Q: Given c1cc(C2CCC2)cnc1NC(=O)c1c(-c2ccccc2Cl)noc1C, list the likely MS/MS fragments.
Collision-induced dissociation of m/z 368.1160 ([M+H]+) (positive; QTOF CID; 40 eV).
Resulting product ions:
121.0766:88 "C7H9N2+",
132.0814:33 "C9H10N+",
147.0560:38 "C8H7N2O+",
149.1082:119 "C9H13N2+",
150.0111:60 "C8H5ClN+",
171.0560:36 "C10H7N2O+",
175.0876:33,
178.0064:999 "C9H5ClNO+",
194.0373:48 "C10H9ClNO+",
199.0872:52,
280.0645:86 "C16H11ClN3+",
298.0750:28 "C16H13ClN3O+",
308.0949:82 "C18H15ClN3+"
CCS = 187.5
